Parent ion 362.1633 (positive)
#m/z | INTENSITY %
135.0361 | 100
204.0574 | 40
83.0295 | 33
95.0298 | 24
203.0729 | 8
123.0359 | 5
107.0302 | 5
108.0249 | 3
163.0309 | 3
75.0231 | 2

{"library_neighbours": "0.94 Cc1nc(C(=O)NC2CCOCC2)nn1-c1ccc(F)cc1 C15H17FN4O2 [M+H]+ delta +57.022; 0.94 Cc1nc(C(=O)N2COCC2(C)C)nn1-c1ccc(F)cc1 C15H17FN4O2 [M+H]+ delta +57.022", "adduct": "[M+H]+", "formula": "C17H20FN5O3", "smiles": "CCOC(=O)N1CCN(C(=O)c2nc(C)n(-c3ccc(F)cc3)n2)CC1", "instrument": "Bruker timsTOF Pro 2", "collision_energy": "60 eV", "ccs": "189.5"}
